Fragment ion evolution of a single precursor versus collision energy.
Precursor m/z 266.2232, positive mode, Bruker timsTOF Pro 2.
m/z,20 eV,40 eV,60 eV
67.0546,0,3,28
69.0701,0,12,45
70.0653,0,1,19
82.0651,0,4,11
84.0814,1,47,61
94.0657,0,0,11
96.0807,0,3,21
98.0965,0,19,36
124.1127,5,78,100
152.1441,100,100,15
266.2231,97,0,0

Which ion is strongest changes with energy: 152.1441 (C10H18N+) at the low end, 124.1127 (C8H14N+) at the high end.
Precursor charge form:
[M+H]+
Empirical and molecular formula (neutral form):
C15H27N3O
Which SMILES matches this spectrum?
NC(=O)C1CCCN1C1CCN(CC2CCC2)CC1
